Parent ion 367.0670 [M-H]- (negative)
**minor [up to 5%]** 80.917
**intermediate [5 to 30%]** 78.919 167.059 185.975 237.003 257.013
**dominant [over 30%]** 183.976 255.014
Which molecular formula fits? C16H21BrN2O3. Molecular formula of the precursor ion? C16H20BrN2O3-. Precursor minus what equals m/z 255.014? C6H8O2. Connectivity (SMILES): Cc1cc(Br)ccc1NC(=O)CN(C)C(=O)C1CCOCC1. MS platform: Bruker timsTOF Pro 2. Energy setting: 40 eV. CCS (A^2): 181.0.
